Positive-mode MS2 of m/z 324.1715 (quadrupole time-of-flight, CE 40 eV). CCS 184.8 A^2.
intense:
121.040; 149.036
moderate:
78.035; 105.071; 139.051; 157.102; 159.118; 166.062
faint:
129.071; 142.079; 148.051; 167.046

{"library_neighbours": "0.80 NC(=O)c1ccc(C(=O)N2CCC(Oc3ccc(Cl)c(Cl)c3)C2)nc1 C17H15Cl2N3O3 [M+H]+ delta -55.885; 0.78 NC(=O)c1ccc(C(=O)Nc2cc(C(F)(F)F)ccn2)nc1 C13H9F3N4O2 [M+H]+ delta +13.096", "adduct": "[M+H]+", "formula": "C19H21N3O2", "precursor_ion": "C19H22N3O2+", "fragments": "159.118 C12H15+; 157.102 C12H13+; 149.036 C7H5N2O2+; 121.040 C6H5N2O+; 78.035 C5H4N+", "rdbe": "11", "smiles": "Cc1cccc(C2(NC(=O)c3ccc(C(N)=O)nc3)CCCC2)c1"}
